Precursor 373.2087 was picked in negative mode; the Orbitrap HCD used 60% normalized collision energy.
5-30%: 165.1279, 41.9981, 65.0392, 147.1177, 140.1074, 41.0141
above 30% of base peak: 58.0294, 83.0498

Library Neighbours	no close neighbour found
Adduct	[M+HCOO]-
Candidate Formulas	C13H30F2N4OS (-1.0 ppm), C9H29N8O3P (+1.4 ppm), C15H28N4O4 (-1.7 ppm), C15H31ClF2N2O (+3.7 ppm), C14H31F2N2O2P (+4.2 ppm); 7 CHNOPSFCl formulas within 5 ppm
Formula	C15H28N4O4
Precursor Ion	C16H29N4O6-
Diagnostic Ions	41.9981 = cyanate
Class	Organic acids and derivatives > Carboxylic acids and derivatives > Amino acids, peptides, and analogues
Smiles	CCC(CC)C(NC(C)=O)C1C(N=C(N)N)CC(C(=O)O)C1O
Name	Peramivir
